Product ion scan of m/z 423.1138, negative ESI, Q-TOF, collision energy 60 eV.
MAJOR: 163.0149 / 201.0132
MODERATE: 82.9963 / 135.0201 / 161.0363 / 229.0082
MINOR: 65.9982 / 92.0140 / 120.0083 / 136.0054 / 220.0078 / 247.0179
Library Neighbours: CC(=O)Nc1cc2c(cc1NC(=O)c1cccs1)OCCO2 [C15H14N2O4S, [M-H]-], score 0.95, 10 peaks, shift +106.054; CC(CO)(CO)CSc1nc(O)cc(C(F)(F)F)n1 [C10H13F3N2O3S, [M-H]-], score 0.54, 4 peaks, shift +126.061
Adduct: [M-H]-
Neutral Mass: 424.1205
Formula: C21H20N4O4S
Precursor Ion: C21H19N4O4S-
Smiles: C#CCCC1(CCC(=O)Nc2cc3c(cc2NC(=O)c2cccs2)OCCO3)N=N1
